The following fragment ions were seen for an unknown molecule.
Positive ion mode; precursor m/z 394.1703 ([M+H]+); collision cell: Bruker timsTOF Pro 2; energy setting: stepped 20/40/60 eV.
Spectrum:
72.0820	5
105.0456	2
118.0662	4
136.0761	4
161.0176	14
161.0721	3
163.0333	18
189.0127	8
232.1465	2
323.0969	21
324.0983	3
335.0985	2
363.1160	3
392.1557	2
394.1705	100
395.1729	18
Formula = C21H23N5OS
Rdbe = 13
Smiles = N(C(=O)c1cnc(-c2ccncc2)s1)c1cccc(N2CCN(CC)CC2)c1
